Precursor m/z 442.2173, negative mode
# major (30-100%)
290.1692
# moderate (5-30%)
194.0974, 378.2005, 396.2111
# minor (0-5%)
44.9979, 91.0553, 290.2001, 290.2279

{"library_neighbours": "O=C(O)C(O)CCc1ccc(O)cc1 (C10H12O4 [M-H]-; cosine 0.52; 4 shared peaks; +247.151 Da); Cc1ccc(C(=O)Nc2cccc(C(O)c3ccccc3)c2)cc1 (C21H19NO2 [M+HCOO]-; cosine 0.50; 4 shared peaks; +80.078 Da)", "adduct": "[M+HCOO]-", "neutral_mass": "397.2188", "formula": "C23H31N3OS", "smiles": "C1CCC(NC(=S)NC(c2ccccc2)C(O)c2ccccc2)C(N(C)C)C1", "instrument": "Orbitrap ID-X, MSn scans merged into one pseudo-MS2", "collision_energy": "merged NCE 15/20/40/60"}
